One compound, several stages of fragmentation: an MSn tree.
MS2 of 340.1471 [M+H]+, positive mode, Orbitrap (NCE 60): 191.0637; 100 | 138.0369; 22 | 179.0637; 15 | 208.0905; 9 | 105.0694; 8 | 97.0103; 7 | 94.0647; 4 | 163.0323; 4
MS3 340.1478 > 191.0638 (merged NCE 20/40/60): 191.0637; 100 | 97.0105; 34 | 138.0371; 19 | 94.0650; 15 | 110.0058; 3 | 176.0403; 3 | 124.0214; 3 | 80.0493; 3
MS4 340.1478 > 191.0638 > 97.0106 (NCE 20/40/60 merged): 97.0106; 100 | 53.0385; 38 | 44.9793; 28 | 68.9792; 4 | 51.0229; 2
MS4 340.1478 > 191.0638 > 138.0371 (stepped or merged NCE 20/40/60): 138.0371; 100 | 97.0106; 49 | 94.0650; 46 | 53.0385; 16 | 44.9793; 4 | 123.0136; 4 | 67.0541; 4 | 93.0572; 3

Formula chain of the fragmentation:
C19H22N3OS+ -(C9H11NO)-> C10H11N2S+ -(C3H3N)-> C7H8NS+
{"formula": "C19H21N3OS", "smiles": "Cn1cc(-c2cccs2)nc1CCNC(=O)CCc1ccccc1"}
